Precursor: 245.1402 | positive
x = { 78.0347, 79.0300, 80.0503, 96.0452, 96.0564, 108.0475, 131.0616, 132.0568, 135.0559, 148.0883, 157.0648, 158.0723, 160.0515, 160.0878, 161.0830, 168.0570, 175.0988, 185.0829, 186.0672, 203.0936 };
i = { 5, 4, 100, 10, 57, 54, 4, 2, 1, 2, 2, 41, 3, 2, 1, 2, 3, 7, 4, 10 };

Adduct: [M+H]+
Candidate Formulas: C13H16N4O (+2.1 ppm), C10H17FN4O2 (-2.6 ppm), C7H18F2N4O3 (-7.3 ppm); 9 CHNOPSFCl formulas within 10 ppm
Formula: C13H16N4O
Neutral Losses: C3H6 (propene) to 203.0936
Smiles: CC(C)Oc1cc(CNc2ncccn2)ccn1
Instrument: Bruker timsTOF Pro 2
Collision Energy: 40 eV
Ccs: 156.7
